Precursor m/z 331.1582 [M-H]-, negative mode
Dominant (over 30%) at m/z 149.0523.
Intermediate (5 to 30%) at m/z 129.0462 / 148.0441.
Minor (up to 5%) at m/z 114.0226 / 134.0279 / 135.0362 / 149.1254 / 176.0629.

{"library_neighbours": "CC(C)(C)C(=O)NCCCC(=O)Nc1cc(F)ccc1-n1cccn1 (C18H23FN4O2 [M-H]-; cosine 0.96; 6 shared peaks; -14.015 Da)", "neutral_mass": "332.1649", "formula": "C17H21FN4O2", "fragments": "176.0629 C9H7FN3-, 149.0523 C8H6FN2-", "smiles": "CC(C)(C)C(=O)NCCC(=O)Nc1cc(F)ccc1-n1cccn1", "instrument": "Bruker timsTOF Pro 2", "collision_energy": "60 eV", "ccs": "179.1"}
